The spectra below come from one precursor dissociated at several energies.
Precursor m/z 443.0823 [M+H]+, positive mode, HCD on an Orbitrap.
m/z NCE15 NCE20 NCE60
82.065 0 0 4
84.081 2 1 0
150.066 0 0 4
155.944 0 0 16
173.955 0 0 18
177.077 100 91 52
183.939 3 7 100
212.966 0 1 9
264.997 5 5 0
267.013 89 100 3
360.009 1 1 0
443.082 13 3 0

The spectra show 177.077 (C8H9N4O+) as the strongest signal at low energy, with 183.939 (C6H3BrNO+) taking its place at high energy.
Which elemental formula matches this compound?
C19H19BrN6O2
Enter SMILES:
Cn1cc(-c2cnc(OC3CCN(C(=O)c4cncc(Br)c4)CC3)nc2)cn1
